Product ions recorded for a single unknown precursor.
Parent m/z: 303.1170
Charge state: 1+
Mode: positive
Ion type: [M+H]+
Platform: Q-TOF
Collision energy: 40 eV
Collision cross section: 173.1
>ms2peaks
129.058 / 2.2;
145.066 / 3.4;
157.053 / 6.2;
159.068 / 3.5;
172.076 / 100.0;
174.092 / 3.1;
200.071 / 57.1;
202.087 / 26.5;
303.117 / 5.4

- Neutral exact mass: 302.1089
- Deduce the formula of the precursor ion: C16H19N2O2S+
- What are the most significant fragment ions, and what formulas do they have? 202.087 C12H12NO2+; 200.071 C12H10NO2+; 172.076 C11H10NO+
- Can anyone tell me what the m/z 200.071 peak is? C12H10NO2+
- m/z 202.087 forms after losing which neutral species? C4H7NS
- What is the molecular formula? C16H18N2O2S
- Note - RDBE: 9
- Notes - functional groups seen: amide; methoxy; thioether; benzene ring; pyridine
- Structure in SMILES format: c1cc2cc(C(=O)N3CCSCC3)c(C)nc2cc1OC
